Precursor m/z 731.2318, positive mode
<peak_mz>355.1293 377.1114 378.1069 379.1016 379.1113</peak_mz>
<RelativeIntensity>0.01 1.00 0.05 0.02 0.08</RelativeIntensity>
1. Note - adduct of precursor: [2M+Na]+
2. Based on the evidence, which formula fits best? C17H20F2N2O2S
3. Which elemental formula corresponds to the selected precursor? C34H40F4N4NaO4S2+
4. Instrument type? Bruker timsTOF Pro 2
5. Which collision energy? 40 eV
6. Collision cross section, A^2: 252.9
